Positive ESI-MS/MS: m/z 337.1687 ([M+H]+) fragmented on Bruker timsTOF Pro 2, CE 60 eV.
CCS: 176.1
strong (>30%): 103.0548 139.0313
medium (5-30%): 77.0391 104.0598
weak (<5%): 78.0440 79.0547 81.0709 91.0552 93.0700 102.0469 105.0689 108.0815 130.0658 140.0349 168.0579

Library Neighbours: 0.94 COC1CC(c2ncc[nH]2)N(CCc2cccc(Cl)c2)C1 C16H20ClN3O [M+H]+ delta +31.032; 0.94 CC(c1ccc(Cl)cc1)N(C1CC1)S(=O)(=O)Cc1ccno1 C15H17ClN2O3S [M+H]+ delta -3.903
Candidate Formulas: C18H25ClN2O2 (+2.9 ppm), C13H26Cl2N6 (+5.4 ppm), C15H26ClF5 (-8.6 ppm); 43 CHNOPSFCl formulas within 10 ppm
Formula: C18H25ClN2O2
Fragments: 139.0313 C8H8Cl+; 103.0548 C8H7+; 77.0391 C6H5+
Diagnostic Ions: 91.0552 = benzyl/tropylium, 77.0391 = phenyl
Smiles: NC(=O)C1CCOC1C1CCN(CCc2ccccc2Cl)CC1
